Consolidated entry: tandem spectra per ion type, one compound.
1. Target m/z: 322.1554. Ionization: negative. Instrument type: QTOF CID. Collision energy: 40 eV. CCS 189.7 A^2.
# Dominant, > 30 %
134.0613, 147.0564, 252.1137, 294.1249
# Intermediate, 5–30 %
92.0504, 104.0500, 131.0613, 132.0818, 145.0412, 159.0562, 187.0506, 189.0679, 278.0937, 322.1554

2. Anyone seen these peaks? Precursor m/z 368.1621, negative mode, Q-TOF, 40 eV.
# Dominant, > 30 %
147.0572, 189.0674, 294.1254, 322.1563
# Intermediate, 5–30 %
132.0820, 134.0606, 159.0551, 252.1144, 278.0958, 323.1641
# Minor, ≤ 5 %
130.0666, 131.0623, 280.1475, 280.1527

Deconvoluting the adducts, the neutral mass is 323.1627 from 322.1554 as [M-H]-, 323.1639 from 368.1621 as [M+HCOO]-.
1. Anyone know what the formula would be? C19H21N3O2
2. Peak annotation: from the [M-H]- precursor, 294.1249 C17H16N3O2-; 252.1137 C15H14N3O-; 147.0564 C8H7N2O-; 134.0613 C8H8NO-; 131.0613 C8H7N2-
3. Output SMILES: CC(=O)Nc1cccc(C(=O)NCC2(c3ccccn3)CCC2)c1
